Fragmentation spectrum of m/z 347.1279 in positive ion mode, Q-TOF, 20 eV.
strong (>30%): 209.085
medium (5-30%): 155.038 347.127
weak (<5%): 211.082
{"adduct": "[M+H]+", "formula": "C17H19ClN4O2", "rdbe": "10", "smiles": "NC(=O)c1cc(OC2CCN(Cc3ccc(Cl)cn3)CC2)ccn1"}
